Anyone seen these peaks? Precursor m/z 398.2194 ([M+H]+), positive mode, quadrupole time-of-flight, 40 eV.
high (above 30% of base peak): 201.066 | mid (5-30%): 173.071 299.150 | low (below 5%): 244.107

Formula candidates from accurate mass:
C18H36FNO3S2 (+0.1 ppm), C13H29ClFN9O2 (+1.1 ppm), C21H27N5O3 (+1.8 ppm), C13H28F5N5O3 (+2.2 ppm), C18H31N5O3S (-6.6 ppm); 55 CHNOPSFCl formulas within 10 ppm
Give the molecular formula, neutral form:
C21H27N5O3
Peak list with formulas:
299.150 C16H19N4O2+; 201.066 C11H9N2O2+; 173.071 C10H9N2O+
Top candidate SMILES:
Cc1c[nH]c(=O)n1-c1ccc(C(=O)N2CCN(CC(=O)N3CCCC3)CC2)cc1
Compound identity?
5-methyl-1-(4-{4-[2-oxo-2-(pyrrolidin-1-yl)ethyl]piperazine-1-carbonyl}phenyl)-2,3-dihydro-1H-imidazol-2-one
